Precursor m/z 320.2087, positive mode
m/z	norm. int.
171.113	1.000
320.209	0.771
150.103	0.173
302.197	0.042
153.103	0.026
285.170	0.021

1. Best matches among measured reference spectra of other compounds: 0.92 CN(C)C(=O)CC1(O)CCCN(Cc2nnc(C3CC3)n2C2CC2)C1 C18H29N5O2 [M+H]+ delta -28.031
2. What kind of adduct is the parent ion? [M+H]+
3. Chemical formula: C16H25N5O2
4. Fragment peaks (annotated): 302.197 C16H24N5O+, 171.113 C8H15N2O2+, 150.103 C8H12N3+
5. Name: 2-{1-[(4,5-dicyclopropyl-4H-1,2,4-triazol-3-yl)methyl]-3-hydroxypiperidin-3-yl}acetamide
6. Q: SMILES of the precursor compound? NC(=O)CC1(O)CCCN(Cc2nnc(C3CC3)n2C2CC2)C1
7. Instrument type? Bruker timsTOF Pro 2
8. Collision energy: 20 eV
9. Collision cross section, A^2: 176.7
